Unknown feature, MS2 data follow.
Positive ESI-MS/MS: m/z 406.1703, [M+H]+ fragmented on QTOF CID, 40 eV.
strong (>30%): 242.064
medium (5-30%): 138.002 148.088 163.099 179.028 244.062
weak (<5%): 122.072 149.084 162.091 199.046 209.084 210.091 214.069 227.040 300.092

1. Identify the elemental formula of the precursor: C22H24N5OS+
2. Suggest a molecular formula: C22H23N5OS
3. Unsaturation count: 14
4. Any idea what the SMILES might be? Cc1ccc(C)c(Sc2ncccc2C(=O)N2CCN(c3ncccn3)CC2)c1
5. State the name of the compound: 2-(4-{2-[(2,5-dimethylphenyl)sulfanyl]pyridine-3-carbonyl}piperazin-1-yl)pyrimidine
